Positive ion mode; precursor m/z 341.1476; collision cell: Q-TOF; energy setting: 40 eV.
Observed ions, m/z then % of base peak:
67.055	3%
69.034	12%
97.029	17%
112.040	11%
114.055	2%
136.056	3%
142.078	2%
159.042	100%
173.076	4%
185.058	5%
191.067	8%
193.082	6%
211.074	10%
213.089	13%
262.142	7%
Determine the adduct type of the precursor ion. [M+H]+. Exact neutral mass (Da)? 340.1399. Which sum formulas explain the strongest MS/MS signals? 213.089 C12H12F3+, 159.042 C8H6F3+, 112.040 C5H6NO2+, 97.029 C5H5O2+, 69.034 C4H5O+. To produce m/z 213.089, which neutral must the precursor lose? C5H8N2O2. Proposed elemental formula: C17H19F3N2O2. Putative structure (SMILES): NC(=O)C1(C(=O)NCC2(c3cccc(C(F)(F)F)c3)CCC2)CC1.
